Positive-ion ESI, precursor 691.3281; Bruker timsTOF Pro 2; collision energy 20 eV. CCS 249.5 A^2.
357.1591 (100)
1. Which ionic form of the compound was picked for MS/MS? [2M+Na]+
2. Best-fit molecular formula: C18H23FN2O3
